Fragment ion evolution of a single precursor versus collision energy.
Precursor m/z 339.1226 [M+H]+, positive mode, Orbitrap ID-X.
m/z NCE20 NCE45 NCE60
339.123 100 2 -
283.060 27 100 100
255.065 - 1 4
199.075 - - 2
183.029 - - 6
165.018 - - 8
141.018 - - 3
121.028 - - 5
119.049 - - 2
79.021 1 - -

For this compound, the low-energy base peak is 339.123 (C20H19O5+) and the high-energy base peak is 283.060 (C16H11O5+).
Formula	C20H18O5
Class	Phenylpropanoids and polyketides > Isoflavonoids
Np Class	Shikimates and Phenylpropanoids > Isoflavonoids
Name	Dihydroalpinumisoflavone
Smiles	CC1(C)CCc2c(cc3occ(-c4ccc(O)cc4)c(=O)c3c2O)O1
Main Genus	Erythrina
